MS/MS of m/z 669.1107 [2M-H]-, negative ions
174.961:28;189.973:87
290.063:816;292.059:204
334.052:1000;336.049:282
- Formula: C13H18ClNO5S
- Structure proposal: CC(C)C(C)(O)CNS(=O)(=O)c1cc(Cl)cc(C(=O)O)c1
- Which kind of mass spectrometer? Bruker timsTOF Pro 2
- Collision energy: 40 eV
- CCS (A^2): 244.5
